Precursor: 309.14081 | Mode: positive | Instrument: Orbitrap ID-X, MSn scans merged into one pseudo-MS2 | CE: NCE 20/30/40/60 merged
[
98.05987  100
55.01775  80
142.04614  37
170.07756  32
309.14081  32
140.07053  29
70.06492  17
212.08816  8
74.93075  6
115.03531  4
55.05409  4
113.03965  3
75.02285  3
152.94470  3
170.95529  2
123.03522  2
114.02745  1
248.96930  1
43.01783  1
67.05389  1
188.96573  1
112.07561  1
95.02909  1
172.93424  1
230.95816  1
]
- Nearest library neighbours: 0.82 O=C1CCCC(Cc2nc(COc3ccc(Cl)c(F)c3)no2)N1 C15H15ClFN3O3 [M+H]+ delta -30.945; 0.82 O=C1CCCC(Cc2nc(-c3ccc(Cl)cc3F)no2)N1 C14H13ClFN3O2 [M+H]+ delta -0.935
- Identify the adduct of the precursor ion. [M+H]+
- Formula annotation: C16H18F2N2O2
- Peak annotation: 212.08816 C11H12F2NO+, 170.07756 C9H10F2N+, 142.04614 C7H6F2N+, 140.07053 C7H10NO2+, 115.03531 C6H5F2+, 98.05987 C5H8NO+, 70.06492 C4H8N+, 55.01775 C3H3O+
- What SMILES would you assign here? O=C1CCCC(CC(=O)N2CCCc3cc(F)c(F)cc32)N1
